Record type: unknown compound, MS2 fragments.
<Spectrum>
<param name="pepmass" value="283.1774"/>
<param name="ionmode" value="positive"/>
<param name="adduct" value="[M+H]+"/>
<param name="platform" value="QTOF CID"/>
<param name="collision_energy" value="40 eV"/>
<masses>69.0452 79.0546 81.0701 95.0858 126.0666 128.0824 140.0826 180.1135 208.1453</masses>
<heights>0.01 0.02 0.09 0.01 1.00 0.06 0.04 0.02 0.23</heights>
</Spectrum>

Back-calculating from [M+H]+, 283.1774 - 1.0073 yields a neutral mass of 282.1701 Da.
We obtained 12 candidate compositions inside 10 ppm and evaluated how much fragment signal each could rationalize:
C13H22N4O3 +3.3 ppm, 100%
C11H19FN8 -5.5 ppm, 98%
C13H22F4N2 -6.3 ppm, 95%
C11H19FN8 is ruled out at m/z 140.0826, a fragment that C13H22N4O3 explains as C6H10N3O+.
Looks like C13H22N4O3 is the answer: fragments fit, +3.3 ppm, RDBE 5.
Peak-by-peak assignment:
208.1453 C11H18N3O+, loss of C2H5NO2
140.0826 C6H10N3O+, loss of C7H13NO2
128.0824 C5H10N3O+, loss of C8H13NO2
126.0666 C5H8N3O+, loss of C8H15NO2
81.0701 C6H9+, loss of C7H14N4O3
Fragment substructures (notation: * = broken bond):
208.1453 *C1CCCCC1Cc1nn(C)c(=O)n1C
140.0826 *C(*)Cc1nn(C)c(=O)n1C
128.0824 *Cc1nn(C)c(=O)n1C
126.0666 *Cc1nn(C)c(=O)n1C
Taken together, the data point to N-[(1R,2R)-2-[(1,4-dimethyl-5-oxo-4,5-dihydro-1H-1,2,4-triazol-3-yl)methyl]cyclohexyl]-2-hydroxyacetamide (C13H22N4O3; Cn1nc(CC2CCCCC2NC(=O)CO)n(C)c1=O).
